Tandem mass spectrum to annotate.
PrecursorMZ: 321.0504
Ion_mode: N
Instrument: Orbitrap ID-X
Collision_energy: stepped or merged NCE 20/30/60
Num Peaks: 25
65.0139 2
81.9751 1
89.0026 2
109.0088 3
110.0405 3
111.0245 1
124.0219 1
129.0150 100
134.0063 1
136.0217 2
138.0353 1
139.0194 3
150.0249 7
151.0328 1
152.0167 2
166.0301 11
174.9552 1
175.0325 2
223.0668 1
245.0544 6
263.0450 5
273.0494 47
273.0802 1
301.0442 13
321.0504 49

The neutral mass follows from [M-H]- as 321.0504 + 1.0073 = 322.0577 Da.
Even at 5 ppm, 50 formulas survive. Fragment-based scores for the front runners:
C12H10F4N2O4 0.0 ppm, 93%
C8H15ClF3N4O2P +1.1 ppm, 94%
C9H14N4O7S -2.0 ppm, 90%
C15H12F2N2O2S -3.3 ppm, 99%
Looks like C15H12F2N2O2S is the answer: fragments fit, -3.3 ppm, RDBE 10.
Going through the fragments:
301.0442 C15H10FN2O2S-, loss of hydrogen fluoride (FH)
273.0494 C14H10FN2OS-, loss of CHFO
263.0450 C13H9F2N2S-, loss of C2H2O2
245.0544 C13H10FN2S-, loss of C2HFO2
Match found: C15H12F2N2O2S / Cc1sc(NC(=O)COc2ccc(F)cc2F)c(C#N)c1C
